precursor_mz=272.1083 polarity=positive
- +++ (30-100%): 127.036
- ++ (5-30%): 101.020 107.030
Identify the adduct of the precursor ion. [M+H]+
Molecular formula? C13H15F2NO3
Molecular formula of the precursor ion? C13H16F2NO3+
Unsaturation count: 6
What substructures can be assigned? carboxylic acid, amide, benzene ring, aryl fluoride
Give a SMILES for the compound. CCC(=O)N(CCC(=O)O)Cc1cccc(F)c1F
MS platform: Bruker timsTOF Pro 2
Energy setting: 60 eV
Collision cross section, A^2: 153.8
